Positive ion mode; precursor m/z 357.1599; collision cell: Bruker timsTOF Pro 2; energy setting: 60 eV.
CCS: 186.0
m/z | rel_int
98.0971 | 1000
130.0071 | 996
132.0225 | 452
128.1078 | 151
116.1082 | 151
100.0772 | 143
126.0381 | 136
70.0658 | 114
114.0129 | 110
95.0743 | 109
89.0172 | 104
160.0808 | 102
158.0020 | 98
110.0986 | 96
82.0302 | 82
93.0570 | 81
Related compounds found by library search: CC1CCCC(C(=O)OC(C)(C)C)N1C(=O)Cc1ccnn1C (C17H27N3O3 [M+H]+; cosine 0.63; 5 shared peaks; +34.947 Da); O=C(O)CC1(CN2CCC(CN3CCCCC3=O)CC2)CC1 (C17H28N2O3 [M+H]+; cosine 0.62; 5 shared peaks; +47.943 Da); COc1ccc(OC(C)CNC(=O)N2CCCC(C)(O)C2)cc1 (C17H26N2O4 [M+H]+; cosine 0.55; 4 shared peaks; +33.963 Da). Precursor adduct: [M+H]+. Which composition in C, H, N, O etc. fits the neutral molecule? C15H24N4O4S. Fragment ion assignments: 132.0225 C3H6N3OS+; 130.0071 C3H4N3OS+; 98.0971 C6H12N+. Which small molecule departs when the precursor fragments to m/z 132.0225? C12H19NO3. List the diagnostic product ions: 100.0772 = methylene-morpholinium. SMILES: CC1CN(C(=O)CSc2n[nH]c(=O)n2CC2CCCO2)CC(C)O1.
